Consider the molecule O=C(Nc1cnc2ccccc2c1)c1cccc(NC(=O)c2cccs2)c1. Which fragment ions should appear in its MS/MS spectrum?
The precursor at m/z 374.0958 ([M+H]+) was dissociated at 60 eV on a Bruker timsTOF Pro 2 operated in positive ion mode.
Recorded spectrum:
Peak m/z   Int. %     label
--------------------------------
110.990    100.0      C5H3OS+
169.053    8.7
184.022    8.3        C11H6NS+
171.056    8.0        C10H7N2O+
117.057    6.5
170.060    5.6
147.027    5.4
Ion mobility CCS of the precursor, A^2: 197.6
